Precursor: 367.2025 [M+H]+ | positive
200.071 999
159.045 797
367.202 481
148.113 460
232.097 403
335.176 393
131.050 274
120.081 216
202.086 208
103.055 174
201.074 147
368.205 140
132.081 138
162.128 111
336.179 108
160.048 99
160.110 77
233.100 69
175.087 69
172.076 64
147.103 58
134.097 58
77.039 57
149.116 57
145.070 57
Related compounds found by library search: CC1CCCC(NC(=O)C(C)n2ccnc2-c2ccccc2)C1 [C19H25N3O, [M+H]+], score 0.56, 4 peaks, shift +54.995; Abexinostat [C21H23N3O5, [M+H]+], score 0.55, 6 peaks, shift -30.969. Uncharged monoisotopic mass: 366.1943. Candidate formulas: C22H26N2O3 (+2.4 ppm), C20H23FN6 (-4.4 ppm), C22H29ClF2 (+7.2 ppm), C27H26O (-8.6 ppm); 50 CHNOPSFCl formulas within 10 ppm. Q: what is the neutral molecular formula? C22H26N2O3. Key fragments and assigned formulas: 335.176 C21H23N2O2+, 232.097 C13H14NO3+, 202.086 C12H12NO2+, 200.071 C12H10NO2+, 159.045 C10H7O2+, 148.113 C10H14N+, 131.050 C9H7O+, 120.081 C8H10N+. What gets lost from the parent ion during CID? CH4O (methanol) to 335.176. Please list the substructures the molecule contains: amide; methoxy; aniline nitrogen; benzene ring; furan. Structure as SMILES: CCN(CCNC(=O)c1oc2ccccc2c1COC)c1cccc(C)c1. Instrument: Bruker timsTOF Pro 2. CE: stepped 20/40/60 eV. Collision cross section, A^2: 194.4.
